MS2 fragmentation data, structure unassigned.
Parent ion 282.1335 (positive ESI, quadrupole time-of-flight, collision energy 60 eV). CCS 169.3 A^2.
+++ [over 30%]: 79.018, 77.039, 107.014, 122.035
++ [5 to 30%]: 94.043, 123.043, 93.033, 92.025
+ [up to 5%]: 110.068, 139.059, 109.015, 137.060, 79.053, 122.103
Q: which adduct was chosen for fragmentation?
[M+H]+
Top-ranked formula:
C14H19NO5
Write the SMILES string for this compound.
CCCOC(=O)CNC(=O)c1cc(OC)cc(OC)c1
What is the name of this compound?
propyl 2-[(3,5-dimethoxyphenyl)formamido]acetate
